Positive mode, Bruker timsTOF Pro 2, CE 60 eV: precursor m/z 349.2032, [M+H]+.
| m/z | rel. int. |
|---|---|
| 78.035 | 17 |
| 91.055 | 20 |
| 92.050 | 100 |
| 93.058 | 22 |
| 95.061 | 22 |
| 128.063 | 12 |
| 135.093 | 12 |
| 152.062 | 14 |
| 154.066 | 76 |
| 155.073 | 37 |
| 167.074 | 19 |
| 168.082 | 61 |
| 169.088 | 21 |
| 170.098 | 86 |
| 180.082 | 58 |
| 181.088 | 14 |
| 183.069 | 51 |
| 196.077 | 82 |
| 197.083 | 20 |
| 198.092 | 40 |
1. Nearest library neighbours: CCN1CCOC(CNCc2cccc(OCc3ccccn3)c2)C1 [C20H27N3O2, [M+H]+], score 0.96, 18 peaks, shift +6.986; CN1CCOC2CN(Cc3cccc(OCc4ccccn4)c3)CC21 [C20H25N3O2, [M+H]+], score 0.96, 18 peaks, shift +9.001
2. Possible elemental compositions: C21H24N4O (+2.6 ppm), C13H28N6O3S (+4.5 ppm), C18H34ClO2P (-7.4 ppm), C10H26F2N6O5 (+7.6 ppm); 32 CHNOPSFCl formulas within 10 ppm
3. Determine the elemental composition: C21H24N4O
4. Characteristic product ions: 91.055 = benzyl/tropylium
5. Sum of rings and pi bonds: 12
6. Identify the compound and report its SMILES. Cn1cc(C2CCCN2Cc2cccc(OCc3ccccn3)c2)cn1
